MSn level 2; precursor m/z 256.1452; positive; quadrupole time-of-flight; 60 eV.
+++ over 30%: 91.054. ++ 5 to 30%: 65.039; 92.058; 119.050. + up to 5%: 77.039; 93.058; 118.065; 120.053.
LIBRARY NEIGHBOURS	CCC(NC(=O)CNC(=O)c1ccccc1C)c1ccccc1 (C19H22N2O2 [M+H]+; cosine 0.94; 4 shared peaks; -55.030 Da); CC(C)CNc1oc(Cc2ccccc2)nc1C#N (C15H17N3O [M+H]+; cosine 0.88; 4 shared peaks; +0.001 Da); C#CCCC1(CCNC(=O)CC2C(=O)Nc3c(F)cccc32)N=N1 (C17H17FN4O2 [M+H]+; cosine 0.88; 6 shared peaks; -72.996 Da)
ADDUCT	[M+H]+
CANDIDATE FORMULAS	C15H17N3O (+3.0 ppm), C7H21N5O3S (+5.5 ppm), C10H17F4N3 (+8.1 ppm), C11H23ClFNO2 (-8.7 ppm); 11 CHNOPSFCl formulas within 10 ppm
FORMULA	C15H17N3O
FRAGMENTS	119.050 C8H7O+; 91.054 C7H7+
DIAGNOSTIC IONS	77.039 = phenyl
SMILES	Cc1ccc(C(=O)Nc2[nH]nc(C3CC3)c2C)cc1
NAME	N-(3-cyclopropyl-4-methyl-1H-pyrazol-5-yl)-4-methylbenzamide
